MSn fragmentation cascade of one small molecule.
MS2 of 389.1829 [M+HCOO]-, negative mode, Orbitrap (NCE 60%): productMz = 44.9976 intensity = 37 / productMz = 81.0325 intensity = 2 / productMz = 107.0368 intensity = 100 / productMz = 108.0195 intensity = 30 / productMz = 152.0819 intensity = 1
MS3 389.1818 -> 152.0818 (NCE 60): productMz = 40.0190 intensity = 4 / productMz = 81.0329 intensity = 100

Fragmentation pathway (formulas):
C19H25N4O5- -(C12H15NO4)-> C7H10N3O-
Determine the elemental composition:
C18H24N4O3
Translate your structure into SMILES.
CCCCOc1ccc(NC(=O)Nc2cnn(C3CCOC3)c2)cc1
